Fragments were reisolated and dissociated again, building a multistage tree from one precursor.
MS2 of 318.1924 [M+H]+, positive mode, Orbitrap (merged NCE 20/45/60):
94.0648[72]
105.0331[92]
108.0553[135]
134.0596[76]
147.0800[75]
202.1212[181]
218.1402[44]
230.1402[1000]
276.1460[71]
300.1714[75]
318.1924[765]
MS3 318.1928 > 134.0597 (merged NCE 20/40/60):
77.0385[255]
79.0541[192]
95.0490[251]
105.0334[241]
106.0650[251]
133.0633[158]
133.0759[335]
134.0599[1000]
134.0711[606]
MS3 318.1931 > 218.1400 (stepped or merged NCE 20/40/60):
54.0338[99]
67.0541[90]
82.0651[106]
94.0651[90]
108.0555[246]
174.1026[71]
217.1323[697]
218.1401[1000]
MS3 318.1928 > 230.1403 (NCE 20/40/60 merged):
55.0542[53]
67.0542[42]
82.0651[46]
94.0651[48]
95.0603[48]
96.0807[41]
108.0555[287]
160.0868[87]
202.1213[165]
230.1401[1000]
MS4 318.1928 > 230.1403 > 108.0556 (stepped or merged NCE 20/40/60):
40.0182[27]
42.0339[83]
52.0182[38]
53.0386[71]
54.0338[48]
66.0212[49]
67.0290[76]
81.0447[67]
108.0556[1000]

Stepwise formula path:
C16H24N5O2+ -(C5H8O2)-> C11H16N5+
C16H24N5O2+ -(C4H8O2)-> C12H16N5+
formula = C16H23N5O2
smiles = n1(C)cc(-c2nc3n(c2NC(=O)COC(C)C)CCCC3)cn1
